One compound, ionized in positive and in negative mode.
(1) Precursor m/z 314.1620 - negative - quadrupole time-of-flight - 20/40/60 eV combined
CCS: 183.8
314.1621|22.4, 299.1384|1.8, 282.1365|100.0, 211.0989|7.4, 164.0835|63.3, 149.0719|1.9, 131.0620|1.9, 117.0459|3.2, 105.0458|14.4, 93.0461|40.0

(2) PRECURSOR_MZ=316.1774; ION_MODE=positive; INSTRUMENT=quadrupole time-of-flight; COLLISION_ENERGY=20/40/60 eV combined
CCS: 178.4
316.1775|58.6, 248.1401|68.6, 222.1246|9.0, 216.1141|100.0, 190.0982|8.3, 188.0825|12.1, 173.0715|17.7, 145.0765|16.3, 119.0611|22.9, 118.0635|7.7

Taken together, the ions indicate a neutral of 315.1693 from 314.1620 as [M-H]-, 315.1701 from 316.1774 as [M+H]+.
- What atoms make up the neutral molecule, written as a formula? C16H21N5O2
- What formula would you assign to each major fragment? from the [M+H]+ precursor, 248.1401 C13H18N3O2+; 216.1141 C12H14N3O+; 173.0715 C10H9N2O+; 145.0765 C9H9N2+; 119.0611 C7H7N2+
- Structure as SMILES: CCNC(=O)c1ccc(N2CC(OC)CC2c2ncc[nH]2)nc1
